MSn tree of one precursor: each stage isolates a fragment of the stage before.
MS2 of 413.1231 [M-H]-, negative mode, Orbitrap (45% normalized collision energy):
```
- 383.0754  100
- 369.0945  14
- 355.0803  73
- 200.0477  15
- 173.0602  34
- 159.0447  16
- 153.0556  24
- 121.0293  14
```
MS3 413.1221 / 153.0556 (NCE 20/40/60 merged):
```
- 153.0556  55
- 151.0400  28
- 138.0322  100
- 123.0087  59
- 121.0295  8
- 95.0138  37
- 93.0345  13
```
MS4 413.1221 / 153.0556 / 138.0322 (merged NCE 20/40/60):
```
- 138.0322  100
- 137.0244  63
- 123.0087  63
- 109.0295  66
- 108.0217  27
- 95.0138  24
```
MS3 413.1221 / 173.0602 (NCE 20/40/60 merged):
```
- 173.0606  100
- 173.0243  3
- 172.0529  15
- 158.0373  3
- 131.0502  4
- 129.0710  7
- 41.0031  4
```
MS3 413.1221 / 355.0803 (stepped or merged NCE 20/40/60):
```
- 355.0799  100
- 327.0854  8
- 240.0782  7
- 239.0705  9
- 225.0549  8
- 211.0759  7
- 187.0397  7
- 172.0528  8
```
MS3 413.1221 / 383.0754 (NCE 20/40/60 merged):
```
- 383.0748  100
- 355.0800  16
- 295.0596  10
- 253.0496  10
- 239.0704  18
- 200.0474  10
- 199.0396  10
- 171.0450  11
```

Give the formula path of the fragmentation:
C22H21O8-, minus C14H12O5 gives C8H9O3-, minus CH3 gives C7H6O3-
C22H21O8-, minus C11H12O6 gives C11H9O2-
C22H21O8-, minus C3H6O gives C19H15O7-
C22H21O8-, minus C2H6 gives C20H15O8-
1. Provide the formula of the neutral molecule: C22H22O8
2. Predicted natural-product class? Shikimates and Phenylpropanoids > Lignans
3. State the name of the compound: beta-Peltatin
4. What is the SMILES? O1COc2cc3c(c(O)c21)CC1COC(=O)C1C3c1cc(OC)c(OC)c(OC)c1
5. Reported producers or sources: Podophyllum peltatum, Sinopodophyllum hexandrum, Linum flavum, Linum capitatum, among others
